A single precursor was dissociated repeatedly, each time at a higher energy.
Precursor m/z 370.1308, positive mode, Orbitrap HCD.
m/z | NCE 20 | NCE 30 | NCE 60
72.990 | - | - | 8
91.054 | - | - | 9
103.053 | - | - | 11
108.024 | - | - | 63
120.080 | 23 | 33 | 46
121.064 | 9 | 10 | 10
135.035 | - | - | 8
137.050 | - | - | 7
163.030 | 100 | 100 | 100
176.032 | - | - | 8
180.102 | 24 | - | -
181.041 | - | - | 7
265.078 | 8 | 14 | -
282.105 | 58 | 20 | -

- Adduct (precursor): [M+H]+
- Molecular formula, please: C18H16FN5O3
- Structure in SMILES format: COC(=O)C(Cc1ccccc1)NC(=O)c1cc(F)ccc1-n1cnnn1
